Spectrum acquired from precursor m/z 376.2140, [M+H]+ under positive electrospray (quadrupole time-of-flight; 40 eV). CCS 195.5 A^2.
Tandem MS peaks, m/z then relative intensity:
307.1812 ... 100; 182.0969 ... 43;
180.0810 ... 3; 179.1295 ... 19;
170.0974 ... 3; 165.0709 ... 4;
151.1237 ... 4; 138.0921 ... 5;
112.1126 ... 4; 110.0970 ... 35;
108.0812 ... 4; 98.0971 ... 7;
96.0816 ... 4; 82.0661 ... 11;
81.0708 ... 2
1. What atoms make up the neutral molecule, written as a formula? C22H25N5O
2. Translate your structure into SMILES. O=C(CN1CCC(Cn2ccnn2)CC1)Nc1ccccc1-c1ccccc1
